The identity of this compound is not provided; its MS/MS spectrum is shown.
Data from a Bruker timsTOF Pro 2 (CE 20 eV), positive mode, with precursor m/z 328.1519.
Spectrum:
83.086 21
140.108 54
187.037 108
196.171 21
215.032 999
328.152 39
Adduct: [M+H]+
Formula: C15H25N3OS2
Name: N-cyclohexyl-N,3-dimethyl-2-[(5-methyl-1,3,4-thiadiazol-2-yl)sulfanyl]butanamide
Smiles: C(C)(C)C(Sc1nnc(C)s1)C(=O)N(C)C1CCCCC1
